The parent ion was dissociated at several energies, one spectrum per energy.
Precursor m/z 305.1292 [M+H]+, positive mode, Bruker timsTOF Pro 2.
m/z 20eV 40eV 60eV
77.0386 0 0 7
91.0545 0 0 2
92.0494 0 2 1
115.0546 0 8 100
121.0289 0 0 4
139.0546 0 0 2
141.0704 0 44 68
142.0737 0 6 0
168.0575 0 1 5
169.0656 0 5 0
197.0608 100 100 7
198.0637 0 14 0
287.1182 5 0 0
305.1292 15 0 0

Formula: C19H16N2O2
Class: Benzenoids / Benzene and substituted derivatives
Name: 4-PHENOXY-N-(PYRIDIN-2-YLMETHYL)BENZAMIDE
Smiles: O=C(NCc1ccccn1)c1ccc(Oc2ccccc2)cc1
